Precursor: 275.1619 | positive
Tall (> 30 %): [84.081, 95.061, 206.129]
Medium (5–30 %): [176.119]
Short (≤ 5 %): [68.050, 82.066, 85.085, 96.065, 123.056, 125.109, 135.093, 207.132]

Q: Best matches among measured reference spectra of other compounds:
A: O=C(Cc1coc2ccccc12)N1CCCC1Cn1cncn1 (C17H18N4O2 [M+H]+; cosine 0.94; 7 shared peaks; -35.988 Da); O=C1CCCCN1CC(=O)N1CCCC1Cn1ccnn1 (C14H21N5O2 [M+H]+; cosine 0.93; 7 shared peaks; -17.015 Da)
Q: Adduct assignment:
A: [M+H]+
Q: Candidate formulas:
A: C13H18N6O (+1.5 ppm), C15H24F2S (-7.5 ppm), C17H22O3 (-8.3 ppm); 14 CHNOPSFCl formulas within 10 ppm
Q: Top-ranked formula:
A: C13H18N6O
Q: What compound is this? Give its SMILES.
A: C1CCC(Cn2ccnn2)N1C(=O)Cc1cnn(C)c1
Q: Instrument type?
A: Bruker timsTOF Pro 2
Q: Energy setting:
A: 40 eV
Q: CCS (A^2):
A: 229.7
